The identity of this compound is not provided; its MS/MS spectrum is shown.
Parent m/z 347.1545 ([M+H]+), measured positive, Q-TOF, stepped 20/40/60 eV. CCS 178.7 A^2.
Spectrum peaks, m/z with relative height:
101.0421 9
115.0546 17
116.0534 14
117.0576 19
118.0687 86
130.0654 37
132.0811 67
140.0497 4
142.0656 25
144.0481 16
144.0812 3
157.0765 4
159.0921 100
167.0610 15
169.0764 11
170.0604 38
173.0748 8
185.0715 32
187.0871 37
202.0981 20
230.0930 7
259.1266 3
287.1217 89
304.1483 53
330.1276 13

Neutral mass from [M+H]+: 347.1545 - 1.0073 = 346.1472 Da.
Of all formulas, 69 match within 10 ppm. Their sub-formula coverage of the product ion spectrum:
C9H24ClFN8OS +1.7 ppm, 75%
C17H22N4O2S +2.5 ppm, 100%
C12H23ClN8S +5.0 ppm, 62%
Selected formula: C17H22N4O2S (error +2.5 ppm, RDBE 9).
Identify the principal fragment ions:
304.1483 C16H22N3OS+, loss of isocyanic acid (CHNO)
287.1217 C16H19N2OS+, loss of CH4N2O
159.0921 C10H11N2+, loss of C7H12N2O2S; tryptophan immonium
132.0811 C9H10N+, loss of C8H13N3O2S
118.0687 C5H12NS+, loss of C12H11N3O2
Fragmentation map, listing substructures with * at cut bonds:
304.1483 *NC(Cc1c[nH]c2ccccc12)C(=O)N1CCC(SC)C1
287.1217 *C(Cc1c[nH]c2ccccc12)C(=O)N1CCC(SC)C1
159.0921 *NC(*)Cc1c[nH]c2ccccc12
132.0811 *Cc1c[nH]c2ccccc12
Identified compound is [3-(1H-indol-3-yl)-1-[3-(methylsulfanyl)pyrrolidin-1-yl]-1-oxopropan-2-yl]urea; C17H22N4O2S; CSC1CCN(C(=O)C(Cc2c[nH]c3ccccc23)NC(N)=O)C1
